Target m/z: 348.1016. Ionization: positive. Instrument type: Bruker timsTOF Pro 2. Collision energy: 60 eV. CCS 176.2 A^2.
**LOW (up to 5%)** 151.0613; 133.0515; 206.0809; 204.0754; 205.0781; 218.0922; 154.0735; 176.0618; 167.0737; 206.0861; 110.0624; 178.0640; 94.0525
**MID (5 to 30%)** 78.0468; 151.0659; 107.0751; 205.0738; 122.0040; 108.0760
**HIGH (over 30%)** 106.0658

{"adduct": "[M+NH4]+", "neutral_mass": "330.0674", "formula": "C16H14N2O4S", "fragments": "151.0613 C8H9NO2+, 122.0040 C6H4NS+, 106.0658 C7H8N+, 78.0468 C6H6+", "smiles": "Cc1ccc(C#N)cc1S(=O)(=O)Nc1cccc(CC(=O)O)c1"}
